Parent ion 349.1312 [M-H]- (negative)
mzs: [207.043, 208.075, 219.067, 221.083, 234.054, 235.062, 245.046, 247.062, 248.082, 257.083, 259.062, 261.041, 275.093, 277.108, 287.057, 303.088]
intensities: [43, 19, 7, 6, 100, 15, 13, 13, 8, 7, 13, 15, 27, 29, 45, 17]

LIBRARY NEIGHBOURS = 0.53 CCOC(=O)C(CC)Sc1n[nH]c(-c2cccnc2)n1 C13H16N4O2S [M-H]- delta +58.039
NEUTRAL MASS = 350.1379
FORMULA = C19H18N4O3
FRAGMENTS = 287.057 C16H7N4O2-, 277.108 C16H13N4O-, 275.093 C16H11N4O-, 208.075 C12H8N4-, 207.043 C12H5N3O-
SMILES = C=C(C)C(=O)Nc1cccc(-c2ncnc3[nH]cc(C(=O)OCC)c23)c1
NAME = JAK3-IN-6
INSTRUMENT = Orbitrap ID-X
COLLISION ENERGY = NCE 60%
